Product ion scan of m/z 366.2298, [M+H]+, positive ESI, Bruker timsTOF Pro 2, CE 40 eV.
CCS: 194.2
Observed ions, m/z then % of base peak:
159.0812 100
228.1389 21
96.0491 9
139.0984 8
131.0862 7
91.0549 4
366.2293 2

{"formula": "C21H27N5O", "smiles": "c1(C(=O)N2CCC(N(C)Cc3nccc(N)n3)C2)ccc2c(c1)CCCC2"}
